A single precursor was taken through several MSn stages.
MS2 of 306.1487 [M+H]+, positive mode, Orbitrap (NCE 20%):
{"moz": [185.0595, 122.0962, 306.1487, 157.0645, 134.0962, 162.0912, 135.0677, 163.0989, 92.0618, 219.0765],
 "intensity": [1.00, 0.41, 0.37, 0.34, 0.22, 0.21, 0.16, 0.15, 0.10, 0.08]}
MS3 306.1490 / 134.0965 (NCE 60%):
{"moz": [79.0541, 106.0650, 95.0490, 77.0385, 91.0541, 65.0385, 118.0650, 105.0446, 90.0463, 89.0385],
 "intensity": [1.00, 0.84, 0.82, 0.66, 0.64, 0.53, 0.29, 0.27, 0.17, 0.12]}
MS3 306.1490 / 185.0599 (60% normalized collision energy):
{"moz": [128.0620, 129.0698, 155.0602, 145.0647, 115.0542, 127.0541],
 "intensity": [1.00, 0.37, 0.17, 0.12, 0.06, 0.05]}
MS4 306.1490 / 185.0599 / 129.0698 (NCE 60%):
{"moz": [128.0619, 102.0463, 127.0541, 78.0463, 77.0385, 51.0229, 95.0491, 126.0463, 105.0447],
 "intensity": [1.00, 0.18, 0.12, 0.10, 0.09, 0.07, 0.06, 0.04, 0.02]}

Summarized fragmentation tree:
C20H20NO2+, minus C11H8O2 gives C9H12N+
C20H20NO2+, minus C8H11N gives C12H9O2+, minus C2O2 gives C10H9+
Q: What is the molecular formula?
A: C20H19NO2
Q: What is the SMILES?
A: C(C)N(C(=O)COc1cccc2ccccc12)c1ccccc1
